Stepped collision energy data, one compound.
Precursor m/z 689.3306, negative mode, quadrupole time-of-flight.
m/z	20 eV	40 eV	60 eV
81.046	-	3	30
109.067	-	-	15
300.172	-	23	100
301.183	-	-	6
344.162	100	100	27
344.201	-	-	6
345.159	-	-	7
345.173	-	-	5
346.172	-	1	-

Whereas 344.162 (C18H22N3O4-) is the most intense fragment under gentle conditions, 300.172 (C17H22N3O2-) prevails under harsh ones.
1. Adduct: [2M-H]-
2. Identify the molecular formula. C18H23N3O4
3. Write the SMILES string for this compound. Cc1c(C(=O)O)cnn1C1CCN(C(=O)c2occc2C(C)C)CC1
4. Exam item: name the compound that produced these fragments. 5-methyl-1-{1-[3-(propan-2-yl)furan-2-carbonyl]piperidin-4-yl}-1H-pyrazole-4-carboxylic acid
